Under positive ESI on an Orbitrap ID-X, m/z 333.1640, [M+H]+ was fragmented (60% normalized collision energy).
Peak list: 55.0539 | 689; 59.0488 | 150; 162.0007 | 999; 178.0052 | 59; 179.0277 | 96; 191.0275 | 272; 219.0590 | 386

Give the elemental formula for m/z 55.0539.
C4H7+
Identify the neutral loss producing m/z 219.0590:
C7H14O
Best-fit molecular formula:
C18H24N2O2S
How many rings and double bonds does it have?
8
Structural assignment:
c12sc(NC(=O)C3CCCO3)c(C#N)c1CCC(C(C)(C)C)C2
